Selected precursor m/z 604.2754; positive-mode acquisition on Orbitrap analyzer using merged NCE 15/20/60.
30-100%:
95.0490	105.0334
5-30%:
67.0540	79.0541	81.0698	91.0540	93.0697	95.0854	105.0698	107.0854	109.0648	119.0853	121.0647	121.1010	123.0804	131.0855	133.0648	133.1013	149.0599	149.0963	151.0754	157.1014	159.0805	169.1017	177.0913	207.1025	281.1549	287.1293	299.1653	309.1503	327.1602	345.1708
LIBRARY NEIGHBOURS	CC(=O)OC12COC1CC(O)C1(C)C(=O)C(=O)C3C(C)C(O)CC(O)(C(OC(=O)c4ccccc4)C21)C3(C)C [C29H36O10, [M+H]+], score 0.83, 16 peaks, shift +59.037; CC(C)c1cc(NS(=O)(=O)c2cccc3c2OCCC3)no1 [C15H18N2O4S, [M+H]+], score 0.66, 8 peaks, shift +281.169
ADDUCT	[M+NH4]+
FORMULA	C31H38O11
